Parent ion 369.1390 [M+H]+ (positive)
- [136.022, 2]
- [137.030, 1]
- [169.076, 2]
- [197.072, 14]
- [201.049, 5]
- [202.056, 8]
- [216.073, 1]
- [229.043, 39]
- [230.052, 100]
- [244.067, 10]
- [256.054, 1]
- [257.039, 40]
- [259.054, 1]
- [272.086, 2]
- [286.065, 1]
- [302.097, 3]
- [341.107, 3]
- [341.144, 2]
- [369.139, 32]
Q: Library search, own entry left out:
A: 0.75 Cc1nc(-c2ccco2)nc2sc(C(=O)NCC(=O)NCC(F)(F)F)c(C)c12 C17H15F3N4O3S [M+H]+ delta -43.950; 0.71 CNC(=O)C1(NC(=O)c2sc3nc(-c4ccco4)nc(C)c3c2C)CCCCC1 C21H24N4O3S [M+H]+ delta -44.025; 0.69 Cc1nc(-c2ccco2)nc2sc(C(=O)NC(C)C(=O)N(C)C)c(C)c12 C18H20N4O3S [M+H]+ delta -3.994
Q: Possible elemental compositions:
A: C12H25F4N2O2PS (+1.8 ppm), C19H20N4O2S (+2.8 ppm), C13H25N2O8P (-8.5 ppm), C11H18F6N4O3 (+9.3 ppm); 102 CHNOPSFCl formulas within 10 ppm
Q: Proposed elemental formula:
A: C19H20N4O2S
Q: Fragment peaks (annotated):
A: 302.097 C15H16N3O2S+; 257.039 C13H9N2O2S+; 230.052 C12H10N2OS+; 229.043 C12H9N2OS+; 202.056 C11H10N2S+; 201.049 C11H9N2S+
Q: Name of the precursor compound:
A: N-(2-cyano-2-methylethyl)-N-ethyl-2-(furan-2-yl)-4,5-dimethylthieno[2,3-d]pyrimidine-6-carboxamide
Q: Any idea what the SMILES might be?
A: CCN(CC(C)C#N)C(=O)c1sc2nc(-c3ccco3)nc(C)c2c1C
Q: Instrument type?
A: Bruker timsTOF Pro 2
Q: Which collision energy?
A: 40 eV
Q: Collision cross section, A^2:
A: 189.5
